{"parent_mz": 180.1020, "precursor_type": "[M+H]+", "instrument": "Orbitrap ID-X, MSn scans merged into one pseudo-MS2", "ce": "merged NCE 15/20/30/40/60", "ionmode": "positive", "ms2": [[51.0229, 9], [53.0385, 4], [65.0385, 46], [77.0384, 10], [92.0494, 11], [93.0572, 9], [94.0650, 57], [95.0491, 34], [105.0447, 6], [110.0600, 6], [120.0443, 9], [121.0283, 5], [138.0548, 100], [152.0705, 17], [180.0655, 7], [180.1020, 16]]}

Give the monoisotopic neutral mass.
179.0946
Possible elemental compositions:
C10H13NO2 (+0.5 ppm)
Anyone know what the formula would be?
C10H13NO2
Elemental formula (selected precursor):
C10H14NO2+
Can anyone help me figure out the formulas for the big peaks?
152.0705 C8H10NO2+, 138.0548 C7H8NO2+, 120.0443 C7H6NO+, 95.0491 C6H7O+, 94.0650 C6H8N+, 93.0572 C6H7N+, 92.0494 C6H6N+, 77.0384 C6H5+
List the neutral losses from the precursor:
C2H4 (ethylene) to 152.0705, C3H6 (propene) to 138.0548
Compound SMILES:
CC(C)Nc1cccc(C(=O)O)c1
Name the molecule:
3-[(propan-2-yl)amino]benzoic acid
